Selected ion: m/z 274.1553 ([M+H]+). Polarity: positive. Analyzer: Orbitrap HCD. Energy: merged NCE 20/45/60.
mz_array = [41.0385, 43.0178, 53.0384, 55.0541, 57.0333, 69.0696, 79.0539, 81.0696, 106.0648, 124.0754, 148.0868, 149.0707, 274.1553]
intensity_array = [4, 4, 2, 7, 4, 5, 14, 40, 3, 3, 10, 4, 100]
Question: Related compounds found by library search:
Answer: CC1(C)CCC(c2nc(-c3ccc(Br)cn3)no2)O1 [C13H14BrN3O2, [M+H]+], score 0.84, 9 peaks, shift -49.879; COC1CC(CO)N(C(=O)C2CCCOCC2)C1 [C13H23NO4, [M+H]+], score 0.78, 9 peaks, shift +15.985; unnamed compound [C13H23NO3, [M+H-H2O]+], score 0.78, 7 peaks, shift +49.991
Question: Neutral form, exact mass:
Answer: 273.1477
Question: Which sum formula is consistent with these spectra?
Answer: C15H19N3O2
Question: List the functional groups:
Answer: pyridine
Question: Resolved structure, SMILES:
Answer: o1nc(-c2cc(C)cc(C)n2)nc1C1CCCOCC1
